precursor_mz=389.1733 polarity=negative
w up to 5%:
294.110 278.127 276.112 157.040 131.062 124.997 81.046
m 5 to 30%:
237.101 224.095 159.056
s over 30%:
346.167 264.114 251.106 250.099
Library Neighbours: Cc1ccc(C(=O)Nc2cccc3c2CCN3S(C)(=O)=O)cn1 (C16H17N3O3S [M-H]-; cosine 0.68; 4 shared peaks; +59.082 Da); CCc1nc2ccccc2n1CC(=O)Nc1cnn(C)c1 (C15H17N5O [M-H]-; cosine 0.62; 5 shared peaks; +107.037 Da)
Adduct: [M-H]-
Formula: C21H22N6O2
Smiles: Cn1ccnc1CNc1ccc(C(=O)Nc2ccc3c(c2)N(C(N)=O)CC3)cc1
Instrument: Bruker timsTOF Pro 2
Collision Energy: 40 eV
Ccs: 209.4
